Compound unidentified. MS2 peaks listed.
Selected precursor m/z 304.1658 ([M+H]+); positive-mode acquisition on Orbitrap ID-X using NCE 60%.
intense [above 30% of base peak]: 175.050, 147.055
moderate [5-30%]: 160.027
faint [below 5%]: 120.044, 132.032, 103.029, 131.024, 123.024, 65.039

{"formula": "C16H21N3O3", "smiles": "COc1ccc2c(C(=O)N3CCCC(C)(OC)C3)cnn2c1"}
